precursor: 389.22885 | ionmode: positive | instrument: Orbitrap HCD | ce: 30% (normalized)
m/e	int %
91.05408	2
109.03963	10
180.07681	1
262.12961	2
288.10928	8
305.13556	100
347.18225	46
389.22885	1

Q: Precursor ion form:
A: [M+H]+
Q: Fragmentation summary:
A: 347.18225 C16H23N6O3+, 305.13556 C13H17N6O3+, 288.10928 C13H14N5O3+, 109.03963 C5H5N2O+
Q: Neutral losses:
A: C3H6 (propene) to 347.18225
Q: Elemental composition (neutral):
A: C19H28N6O3
Q: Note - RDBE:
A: 9
Q: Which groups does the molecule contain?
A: amide, aniline nitrogen, piperazine, pyrazole, pyrimidine
Q: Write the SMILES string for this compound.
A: CC(C)n1c(N2CCN(C(=O)c3ccnn3C)CC2)cc(=O)n(C(C)C)c1=O
